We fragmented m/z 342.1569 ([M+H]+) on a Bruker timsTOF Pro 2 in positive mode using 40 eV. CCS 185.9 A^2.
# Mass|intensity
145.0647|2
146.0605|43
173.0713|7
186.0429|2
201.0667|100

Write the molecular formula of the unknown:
C17H19N5O3
Does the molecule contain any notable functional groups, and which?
amide; methoxy; benzene ring; pyrazole
Name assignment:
N-[(3-ethyl-1,2,4-oxadiazol-5-yl)methyl]-3-(4-methoxyphenyl)-N-methyl-1H-pyrazole-5-carboxamide
Tentative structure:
CCc1noc(CN(C)C(=O)c2cc(-c3ccc(OC)cc3)n[nH]2)n1
